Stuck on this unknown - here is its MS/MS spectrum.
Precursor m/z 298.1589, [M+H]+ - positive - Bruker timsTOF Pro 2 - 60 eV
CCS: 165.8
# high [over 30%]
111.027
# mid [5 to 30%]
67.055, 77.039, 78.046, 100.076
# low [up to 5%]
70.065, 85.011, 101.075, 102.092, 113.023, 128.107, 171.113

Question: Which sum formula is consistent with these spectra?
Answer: C14H23N3O2S
Question: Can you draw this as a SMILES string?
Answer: Cc1ccsc1CNC(=O)NCCCN1CCOCC1
